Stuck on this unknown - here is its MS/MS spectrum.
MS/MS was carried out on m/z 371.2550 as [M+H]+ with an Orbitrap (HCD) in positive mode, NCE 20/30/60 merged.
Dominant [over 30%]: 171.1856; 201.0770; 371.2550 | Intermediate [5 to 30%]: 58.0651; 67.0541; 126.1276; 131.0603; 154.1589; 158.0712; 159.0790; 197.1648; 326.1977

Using [M+H]+, the arithmetic 371.2550 - 1.0073 gives 370.2477 Da for M.
5 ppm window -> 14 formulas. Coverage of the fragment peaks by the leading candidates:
C20H38N2S2 +0.2 ppm, 80%
C20H30N6O -1.0 ppm, 100%
C12H32ClFN10 -1.8 ppm, 75%
C20H30N6O accounts for m/z 158.0712 as C9H8N3+, something the runner-up C20H38N2S2 cannot do.
The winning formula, C20H30N6O, shows a -1.0 ppm deviation and RDBE 9.
Product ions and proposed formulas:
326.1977 C18H24N5O+, loss of dimethylamine or ethylamine (C2H7N)
201.0770 C10H9N4O+, loss of C10H22N2
171.1856 C10H23N2+, loss of C10H8N4O
158.0712 C9H8N3+, loss of C11H23N3O
154.1589 C10H20N+, loss of C10H11N5O
67.0541 C5H7+, loss of C15H24N6O
58.0651 C3H8N+, loss of C17H23N5O
Solution: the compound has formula C20H30N6O and SMILES CN(C)C(CNC(=O)NCc1ccc(-n2ccnc2)nc1)C1CCCCC1.
